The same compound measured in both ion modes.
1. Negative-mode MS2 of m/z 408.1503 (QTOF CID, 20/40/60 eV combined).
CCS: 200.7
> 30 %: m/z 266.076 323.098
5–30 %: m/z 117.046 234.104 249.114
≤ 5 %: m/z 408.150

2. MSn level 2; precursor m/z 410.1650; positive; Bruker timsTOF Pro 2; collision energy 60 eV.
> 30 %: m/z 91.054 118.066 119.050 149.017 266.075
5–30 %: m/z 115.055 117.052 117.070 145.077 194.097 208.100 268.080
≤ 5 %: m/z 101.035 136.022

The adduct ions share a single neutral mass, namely 409.1576 from 408.1503 as [M-H]-, 409.1577 from 410.1650 as [M+H]+.
1. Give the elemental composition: C21H23N5O2S
2. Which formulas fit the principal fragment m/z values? from the [M-H]- precursor, 323.098 C17H15N4OS-; 266.076 C15H12N3S-; 234.104 C15H12N3-
3. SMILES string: Cc1cccc(-c2nnc(SCC(=O)NC(=O)NC(C)C)n2-c2ccccc2)c1
